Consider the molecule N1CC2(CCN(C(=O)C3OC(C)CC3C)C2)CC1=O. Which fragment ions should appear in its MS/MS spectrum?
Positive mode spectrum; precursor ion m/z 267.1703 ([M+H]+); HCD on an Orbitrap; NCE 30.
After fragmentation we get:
|m/e|RA|
|:-:|:-:|
|43.0179|29|
|99.0804|100|
|113.0709|5|
|124.0757|3|
|141.1022|35|
|167.0816|7|
|197.0923|3|
|249.1599|12|
|267.1706|24|
